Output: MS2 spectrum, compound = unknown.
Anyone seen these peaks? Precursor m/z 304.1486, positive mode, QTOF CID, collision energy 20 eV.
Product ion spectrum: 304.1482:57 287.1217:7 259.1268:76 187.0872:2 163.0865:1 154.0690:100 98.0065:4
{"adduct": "[M+H]+", "formula": "C16H21N3OS", "name": "2-(4-{[(2-tert-butyl-1,3-thiazol-4-yl)methyl]amino}phenyl)acetamide", "smiles": "c1(NCc2csc(C(C)(C)C)n2)ccc(CC(N)=O)cc1"}
